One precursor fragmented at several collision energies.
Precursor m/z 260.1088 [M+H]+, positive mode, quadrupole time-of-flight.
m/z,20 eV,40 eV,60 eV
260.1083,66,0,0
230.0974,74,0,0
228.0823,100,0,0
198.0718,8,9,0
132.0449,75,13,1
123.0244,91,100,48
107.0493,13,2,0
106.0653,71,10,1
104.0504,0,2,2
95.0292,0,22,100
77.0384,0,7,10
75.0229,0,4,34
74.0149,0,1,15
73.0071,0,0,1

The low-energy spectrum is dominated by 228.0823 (C14H11FNO+), the high-energy spectrum by 95.0292 (C6H4F+).
Label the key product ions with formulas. 230.0974 C14H13FNO+, 228.0823 C14H11FNO+, 132.0449 C8H6NO+, 123.0244 C7H4FO+, 107.0493 C7H7O+, 106.0653 C7H8N+, 95.0292 C6H4F+, 77.0384 C6H5+
From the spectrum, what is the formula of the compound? C15H14FNO2
Identify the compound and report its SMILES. c1ccc(F)c(C(=O)Nc2ccc(COC)cc2)c1
Identified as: 2-fluoro-N-[4-(methoxymethyl)phenyl]benzamide
